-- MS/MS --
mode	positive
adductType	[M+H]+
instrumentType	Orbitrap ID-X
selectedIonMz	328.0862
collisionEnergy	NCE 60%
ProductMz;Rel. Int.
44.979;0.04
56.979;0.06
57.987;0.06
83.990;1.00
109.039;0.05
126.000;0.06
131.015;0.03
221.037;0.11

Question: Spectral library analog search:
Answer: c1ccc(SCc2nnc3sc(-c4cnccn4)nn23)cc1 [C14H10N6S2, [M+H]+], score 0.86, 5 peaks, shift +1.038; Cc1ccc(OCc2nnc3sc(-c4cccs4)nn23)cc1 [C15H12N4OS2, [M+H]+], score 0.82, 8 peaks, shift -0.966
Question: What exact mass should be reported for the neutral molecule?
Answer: 327.0790
Question: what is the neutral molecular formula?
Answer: C15H13N5O2S
Question: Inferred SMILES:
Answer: Cc1ccc(OCc2nnc3sc(-c4cc(C)on4)nn23)cc1
